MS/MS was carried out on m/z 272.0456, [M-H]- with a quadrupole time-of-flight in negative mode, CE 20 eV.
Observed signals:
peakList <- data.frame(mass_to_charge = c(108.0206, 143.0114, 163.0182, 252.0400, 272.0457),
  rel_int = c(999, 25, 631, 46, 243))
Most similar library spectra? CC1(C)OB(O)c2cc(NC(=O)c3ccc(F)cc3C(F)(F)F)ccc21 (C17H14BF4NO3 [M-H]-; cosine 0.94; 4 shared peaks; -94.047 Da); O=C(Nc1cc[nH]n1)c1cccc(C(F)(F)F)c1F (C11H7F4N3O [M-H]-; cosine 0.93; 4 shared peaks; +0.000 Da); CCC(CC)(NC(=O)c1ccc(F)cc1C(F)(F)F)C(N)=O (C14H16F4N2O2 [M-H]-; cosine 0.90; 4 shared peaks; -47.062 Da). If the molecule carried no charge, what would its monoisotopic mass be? 273.0525. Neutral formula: C11H7F4N3O. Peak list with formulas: 252.0400 C11H5F3N3O-, 163.0182 C7H3F4-, 108.0206 C4H2N3O-. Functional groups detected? amide, benzene ring, pyrazole, trifluoromethyl, aryl fluoride. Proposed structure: O=C(Nc1cn[nH]c1)c1cccc(C(F)(F)F)c1F.
